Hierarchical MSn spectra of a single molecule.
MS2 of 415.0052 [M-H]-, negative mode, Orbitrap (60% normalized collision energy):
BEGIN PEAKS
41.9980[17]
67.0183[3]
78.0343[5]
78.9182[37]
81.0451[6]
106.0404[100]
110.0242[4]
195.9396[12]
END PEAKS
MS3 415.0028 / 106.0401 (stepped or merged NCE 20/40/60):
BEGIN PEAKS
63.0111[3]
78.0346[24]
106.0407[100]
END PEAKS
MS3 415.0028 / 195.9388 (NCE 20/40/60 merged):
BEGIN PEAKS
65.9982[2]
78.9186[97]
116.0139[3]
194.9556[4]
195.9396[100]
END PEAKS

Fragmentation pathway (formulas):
C17H12BrN4O4-, minus C12H8BrNO4 gives C5H4N3-
Chemical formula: C17H13BrN4O4. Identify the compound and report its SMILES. Cc1cc(C(=O)NN=Cc2cc(Br)ccc2OC(=O)c2ccco2)n[nH]1.
